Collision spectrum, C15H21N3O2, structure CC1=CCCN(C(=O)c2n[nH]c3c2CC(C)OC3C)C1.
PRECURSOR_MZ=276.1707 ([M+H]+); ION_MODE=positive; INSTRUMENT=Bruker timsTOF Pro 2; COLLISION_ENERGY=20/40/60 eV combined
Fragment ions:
{77.039, 3}[C6H5+] {81.070, 2}[C6H9+] {135.056, 45}[C7H7N2O+]
{179.083, 100}[C9H11N2O2+] {208.108, 23}[C10H14N3O2+] {276.171, 17}[C15H22N3O2+]
Collision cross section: 165.2
